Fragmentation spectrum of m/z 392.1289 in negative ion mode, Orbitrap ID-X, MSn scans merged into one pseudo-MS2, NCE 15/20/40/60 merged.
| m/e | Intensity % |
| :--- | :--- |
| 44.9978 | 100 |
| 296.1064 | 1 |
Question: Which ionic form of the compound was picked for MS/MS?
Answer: [M+HCOO]-
Question: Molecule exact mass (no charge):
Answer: 347.1304
Question: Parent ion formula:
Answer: C18H22N3O5S-
Question: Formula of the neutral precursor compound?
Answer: C17H21N3O3S
Question: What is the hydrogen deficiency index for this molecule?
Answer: 9
Question: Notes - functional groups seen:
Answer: amide, sulfone, benzene ring, pyrazole
Question: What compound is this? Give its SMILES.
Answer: CS(=O)(=O)C1CCCN(C(=O)c2cnn(-c3ccccc3)c2)CC1
